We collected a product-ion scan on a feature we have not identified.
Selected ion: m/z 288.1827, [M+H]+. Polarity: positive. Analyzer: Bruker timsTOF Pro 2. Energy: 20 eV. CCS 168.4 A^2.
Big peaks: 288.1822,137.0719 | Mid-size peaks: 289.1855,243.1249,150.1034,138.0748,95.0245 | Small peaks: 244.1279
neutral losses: C2H7N (dimethylamine or ethylamine) to 243.1249
formula: C15H21N5O
name: N-[2-(dimethylamino)pyridin-3-yl]-N-methyl-1-(propan-2-yl)-1H-pyrazole-3-carboxamide
smiles: n1c(C(=O)N(C)c2cccnc2N(C)C)ccn1C(C)C
